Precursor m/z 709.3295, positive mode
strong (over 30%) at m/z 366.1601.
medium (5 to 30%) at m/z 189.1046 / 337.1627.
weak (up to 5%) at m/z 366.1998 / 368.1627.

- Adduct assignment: [2M+Na]+
- Suggest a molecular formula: C19H22FN3O2
- Library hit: N-(2-fluorophenyl)-3-(2,2,6-trimethylmorpholine-4-carbonyl)pyridin-2-amine
- Can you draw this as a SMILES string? CC1CN(C(=O)c2cccnc2Nc2ccccc2F)CC(C)(C)O1
- Which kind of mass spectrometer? Bruker timsTOF Pro 2
- Which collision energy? 60 eV
- Collision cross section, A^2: 261.6
